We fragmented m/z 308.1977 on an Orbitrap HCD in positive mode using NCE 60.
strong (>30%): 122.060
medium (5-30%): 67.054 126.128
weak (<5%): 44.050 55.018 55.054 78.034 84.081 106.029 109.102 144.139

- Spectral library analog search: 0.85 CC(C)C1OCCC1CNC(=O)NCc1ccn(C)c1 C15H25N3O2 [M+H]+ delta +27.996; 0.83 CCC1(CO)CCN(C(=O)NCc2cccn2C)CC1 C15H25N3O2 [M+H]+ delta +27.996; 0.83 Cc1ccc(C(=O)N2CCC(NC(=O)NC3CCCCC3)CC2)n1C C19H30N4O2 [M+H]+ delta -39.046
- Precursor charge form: [M+H]+
- Provide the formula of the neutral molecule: C16H25N3O3
- What's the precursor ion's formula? C16H26N3O3+
- Give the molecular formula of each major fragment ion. 126.128 C8H16N+, 122.060 C7H8NO+, 67.054 C5H7+, 55.054 C4H7+, 44.050 C2H6N+
- Which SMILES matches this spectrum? COc1ccc(CNC(=O)N2CCC(O)CC(C)(C)C2)nc1
